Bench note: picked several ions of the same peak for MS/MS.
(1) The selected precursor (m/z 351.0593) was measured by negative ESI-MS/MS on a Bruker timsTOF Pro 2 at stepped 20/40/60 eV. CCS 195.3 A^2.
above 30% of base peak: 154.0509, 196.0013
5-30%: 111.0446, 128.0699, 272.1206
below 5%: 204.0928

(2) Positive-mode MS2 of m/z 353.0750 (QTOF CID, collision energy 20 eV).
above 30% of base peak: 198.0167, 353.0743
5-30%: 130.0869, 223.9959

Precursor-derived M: 352.0666 from 351.0593 as [M-H]-; 352.0677 from 353.0750 as [M+H]+.
- Proposed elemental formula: C14H16N4O3S2
- Annotate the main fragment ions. from the [M+H]+ precursor, 223.9959 C8H6N3OS2+; 198.0167 C7H8N3S2+; 130.0869 C6H12NO2+
- Inferred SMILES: Cc1ccsc1-c1nsc(NC(=O)NC2CCC(C(=O)O)C2)n1
